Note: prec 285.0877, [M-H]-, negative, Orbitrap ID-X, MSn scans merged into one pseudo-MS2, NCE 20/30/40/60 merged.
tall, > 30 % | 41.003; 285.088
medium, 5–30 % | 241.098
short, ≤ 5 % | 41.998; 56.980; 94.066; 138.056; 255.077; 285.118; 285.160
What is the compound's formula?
C15H14N2O4
Groups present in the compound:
carboxylic acid, amide, benzene ring, pyrrolidine
Any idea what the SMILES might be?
O=C(O)C1CCN(C(=O)c2cc(-c3ccccc3)no2)C1
Which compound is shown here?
1-(3-phenyl-1,2-oxazole-5-carbonyl)pyrrolidine-3-carboxylic acid
